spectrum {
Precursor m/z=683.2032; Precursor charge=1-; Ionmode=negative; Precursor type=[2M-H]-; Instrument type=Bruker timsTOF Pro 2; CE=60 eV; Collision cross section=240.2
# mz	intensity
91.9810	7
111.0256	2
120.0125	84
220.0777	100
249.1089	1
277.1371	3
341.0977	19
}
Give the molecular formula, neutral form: C15H19FN2O4S. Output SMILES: O=C(c1cc(F)ccc1O)N1CCCC(N2CCCS2(=O)=O)C1.
